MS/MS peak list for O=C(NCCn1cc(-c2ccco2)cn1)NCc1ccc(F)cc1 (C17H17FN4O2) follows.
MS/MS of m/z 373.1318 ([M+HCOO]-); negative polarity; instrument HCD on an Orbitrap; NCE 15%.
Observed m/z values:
373.1340 2
327.1267 11 C17H16FN4O2-
133.0407 5 C7H5N2O-
44.9979 100
